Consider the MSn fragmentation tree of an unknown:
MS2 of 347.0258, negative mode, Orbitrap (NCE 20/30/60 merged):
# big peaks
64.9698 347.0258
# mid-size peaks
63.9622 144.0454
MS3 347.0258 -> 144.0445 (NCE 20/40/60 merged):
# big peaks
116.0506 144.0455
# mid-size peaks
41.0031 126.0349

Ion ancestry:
C16H12ClN2O3S- -(C7H6ClNO2S)-> C9H6NO-
{"adduct": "[M-H]-", "formula": "C16H13ClN2O3S", "smiles": "O=S(=O)(NCc1cncc(-c2ccco2)c1)c1ccccc1Cl"}
